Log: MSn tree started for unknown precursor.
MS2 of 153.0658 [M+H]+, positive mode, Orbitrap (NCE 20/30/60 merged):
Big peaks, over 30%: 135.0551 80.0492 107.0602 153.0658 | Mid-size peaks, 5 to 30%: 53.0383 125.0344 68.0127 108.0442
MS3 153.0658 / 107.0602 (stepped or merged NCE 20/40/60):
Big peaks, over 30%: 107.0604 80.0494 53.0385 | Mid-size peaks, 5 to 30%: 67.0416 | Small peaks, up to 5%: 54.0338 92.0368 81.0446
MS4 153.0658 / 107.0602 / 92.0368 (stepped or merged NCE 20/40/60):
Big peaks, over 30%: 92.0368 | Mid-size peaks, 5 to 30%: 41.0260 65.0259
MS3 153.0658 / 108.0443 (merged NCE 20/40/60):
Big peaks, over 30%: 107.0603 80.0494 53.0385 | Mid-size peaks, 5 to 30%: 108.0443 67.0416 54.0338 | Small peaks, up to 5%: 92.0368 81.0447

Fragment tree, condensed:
C7H9N2O2+, minus CH2O2 gives C6H7N2+, minus CH3 gives C5H4N2+
C7H9N2O2+, minus CH3NO gives C6H6NO+
FORMULA	C7H8N2O2
SMILES	O=C(O)c1cn[nH]c1C1CC1
